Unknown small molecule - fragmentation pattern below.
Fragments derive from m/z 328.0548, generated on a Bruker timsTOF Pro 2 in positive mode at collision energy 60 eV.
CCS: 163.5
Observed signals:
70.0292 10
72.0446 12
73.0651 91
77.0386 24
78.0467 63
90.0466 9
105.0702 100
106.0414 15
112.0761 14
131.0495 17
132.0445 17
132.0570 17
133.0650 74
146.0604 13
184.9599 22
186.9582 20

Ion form [M+H]+; neutral M computed as 328.0548 - 1.0073 = 327.0475.
Allowing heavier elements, C14H18BrNO3 fits at +1.6 ppm (RDBE 6).
Top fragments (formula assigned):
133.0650 C9H9O+, loss of C5H10BrNO2
105.0702 C8H9+, loss of C6H10BrNO3
78.0467 C6H6+, loss of C8H13BrNO3
77.0386 C6H5+, loss of C8H14BrNO3; phenyl
73.0651 C4H9O+, loss of C10H10BrNO2
Bond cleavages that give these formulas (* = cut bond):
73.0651 *C(CC)OC
Pretty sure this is C(C)C(OC)C(=O)N1CCOc2ccc(Br)cc2C1 - formula checks out as C14H18BrNO3.
